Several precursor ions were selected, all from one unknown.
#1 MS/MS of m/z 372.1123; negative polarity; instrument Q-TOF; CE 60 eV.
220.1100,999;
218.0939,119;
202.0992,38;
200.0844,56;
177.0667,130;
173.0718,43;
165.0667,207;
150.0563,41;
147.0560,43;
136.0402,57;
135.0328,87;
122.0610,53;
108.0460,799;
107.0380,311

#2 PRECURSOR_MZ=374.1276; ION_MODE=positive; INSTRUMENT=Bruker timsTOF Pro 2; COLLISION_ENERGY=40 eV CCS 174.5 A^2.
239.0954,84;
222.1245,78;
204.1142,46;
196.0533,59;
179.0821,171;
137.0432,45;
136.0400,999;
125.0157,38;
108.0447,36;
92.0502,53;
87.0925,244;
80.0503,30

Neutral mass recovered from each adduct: 373.1196 from 372.1123 as [M-H]-; 373.1203 from 374.1276 as [M+H]+.
Empirical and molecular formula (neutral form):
C19H20ClN3O3
Which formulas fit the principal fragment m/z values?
from the [M+H]+ precursor, 239.0954 C12H16ClN2O+; 222.1245 C11H16N3O2+; 179.0821 C9H11N2O2+; 136.0400 C7H6NO2+; 87.0925 C4H11N2+
Connectivity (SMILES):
Cc1cc(=O)c(C(=O)N2CCN(C(=O)Cc3cccc(Cl)c3)CC2)c[nH]1
